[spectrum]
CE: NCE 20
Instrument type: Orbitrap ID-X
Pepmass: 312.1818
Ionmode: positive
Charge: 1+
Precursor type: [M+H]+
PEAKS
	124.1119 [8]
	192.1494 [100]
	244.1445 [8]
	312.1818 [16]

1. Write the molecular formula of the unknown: C17H21N5O
2. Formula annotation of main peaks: 244.1445 C14H18N3O+, 192.1494 C11H18N3+, 124.1119 C8H14N+
3. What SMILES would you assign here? N#Cc1ccnc(OCC2CCN(CCn3cccn3)CC2)c1
